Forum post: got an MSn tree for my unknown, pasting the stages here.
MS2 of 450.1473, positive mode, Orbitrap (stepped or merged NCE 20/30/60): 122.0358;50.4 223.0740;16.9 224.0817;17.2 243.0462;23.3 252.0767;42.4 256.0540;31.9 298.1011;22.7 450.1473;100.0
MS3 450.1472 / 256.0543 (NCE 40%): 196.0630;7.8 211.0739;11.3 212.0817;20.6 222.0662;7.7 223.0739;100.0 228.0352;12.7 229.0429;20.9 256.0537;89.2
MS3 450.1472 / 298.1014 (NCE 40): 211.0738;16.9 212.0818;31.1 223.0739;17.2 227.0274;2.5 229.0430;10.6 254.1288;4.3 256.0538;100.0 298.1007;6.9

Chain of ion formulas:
C24H24N3O4S+, minus C11H14O3 gives C13H10N3OS+
C24H24N3O4S+, minus C8H8O3 gives C16H16N3OS+
{"adduct": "[M+H]+", "formula": "C24H23N3O4S", "smiles": "COc1ccccc1OCC(=O)Nc1ccc2c(c1)Sc1ncccc1C(=O)N2C(C)C"}
